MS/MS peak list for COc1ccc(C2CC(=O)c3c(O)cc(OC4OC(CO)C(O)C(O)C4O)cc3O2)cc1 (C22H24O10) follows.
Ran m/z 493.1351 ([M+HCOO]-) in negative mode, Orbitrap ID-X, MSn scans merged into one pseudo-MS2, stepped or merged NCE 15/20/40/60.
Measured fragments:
| m/z | rel. int. |
|---|---|
| 285.0756 | 100 |
| 164.0114 | 38 |
| 447.1278 | 28 |
| 108.0216 | 21 |
| 136.0165 | 20 |
| 151.0035 | 11 |
| 63.0239 | 9 |
| 65.0031 | 9 |
| 243.0655 | 8 |
| 107.0138 | 7 |
| 309.0755 | 6 |
| 83.0137 | 5 |
| 80.0266 | 5 |
| 270.0524 | 4 |
| 327.0859 | 4 |
| 175.0761 | 3 |
